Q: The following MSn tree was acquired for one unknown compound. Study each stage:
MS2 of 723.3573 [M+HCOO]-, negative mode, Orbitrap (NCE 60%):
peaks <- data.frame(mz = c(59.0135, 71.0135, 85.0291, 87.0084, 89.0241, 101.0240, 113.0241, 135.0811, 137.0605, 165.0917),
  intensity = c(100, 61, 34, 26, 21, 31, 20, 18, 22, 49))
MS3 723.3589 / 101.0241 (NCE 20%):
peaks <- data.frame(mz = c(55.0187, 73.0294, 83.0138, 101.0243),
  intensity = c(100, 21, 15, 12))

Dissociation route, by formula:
C37H55O14-, minus C33H50O11 gives C4H5O3-
{"formula": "C36H54O12", "name": "arvenin III", "smiles": "CC(C)(O)C=CC(=O)C(C)(O)C1C(O)CC2(C)C3CC=C4C(CC(OC5OC(CO)C(O)C(O)C5O)C(=O)C4(C)C)C3(C)C(=O)CC12C"}
